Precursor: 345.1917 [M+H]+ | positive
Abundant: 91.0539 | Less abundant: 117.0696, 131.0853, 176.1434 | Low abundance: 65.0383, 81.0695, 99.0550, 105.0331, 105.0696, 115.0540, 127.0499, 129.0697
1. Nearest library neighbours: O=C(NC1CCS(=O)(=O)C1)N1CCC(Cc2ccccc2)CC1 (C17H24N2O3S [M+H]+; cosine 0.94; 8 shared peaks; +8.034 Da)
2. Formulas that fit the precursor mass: C18H24N4O3 (-1.2 ppm), C13H25ClN8O (+1.3 ppm), C11H21FN10O2 (+3.3 ppm), C15H25FN4O4 (-4.5 ppm); 23 CHNOPSFCl formulas within 5 ppm
3. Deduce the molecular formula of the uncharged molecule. C18H24N4O3
4. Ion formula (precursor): C18H25N4O3+
5. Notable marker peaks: 91.0539 = benzyl/tropylium
6. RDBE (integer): 9
7. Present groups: imide, urea, benzene ring, piperidine
8. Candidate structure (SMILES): O=C(NCCN1C(=O)CNC1=O)N1CCC(Cc2ccccc2)CC1
9. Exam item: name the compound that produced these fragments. 4-benzyl-N-[2-(2,5-dioxoimidazolidin-1-yl)ethyl]piperidine-1-carboxamide
10. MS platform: Orbitrap ID-X
11. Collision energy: 60% (normalized)
